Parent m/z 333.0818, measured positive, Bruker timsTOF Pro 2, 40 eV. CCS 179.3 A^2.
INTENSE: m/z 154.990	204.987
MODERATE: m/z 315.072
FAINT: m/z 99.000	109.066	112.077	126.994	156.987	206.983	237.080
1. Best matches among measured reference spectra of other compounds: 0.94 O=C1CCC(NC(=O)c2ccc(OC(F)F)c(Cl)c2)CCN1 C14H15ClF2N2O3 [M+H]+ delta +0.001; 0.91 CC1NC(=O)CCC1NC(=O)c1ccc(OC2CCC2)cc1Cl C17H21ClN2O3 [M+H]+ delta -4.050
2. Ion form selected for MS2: [M+H]+
3. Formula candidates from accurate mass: C14H15ClF2N2O3 (+1.8 ppm), C10H16F4N4S2 (-2.2 ppm), C15H8N8O2 (-7.5 ppm); 88 CHNOPSFCl formulas within 10 ppm
4. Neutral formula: C14H15ClF2N2O3
5. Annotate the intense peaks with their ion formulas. 315.072 C14H14ClF2N2O2+, 204.987 C8H4ClF2O2+, 154.990 C7H4ClO2+, 126.994 C6H4ClO+
6. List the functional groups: amide; lactam; benzene ring; aryl chloride
7. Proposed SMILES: O=C1CCCC(CNC(=O)c2ccc(OC(F)F)c(Cl)c2)N1
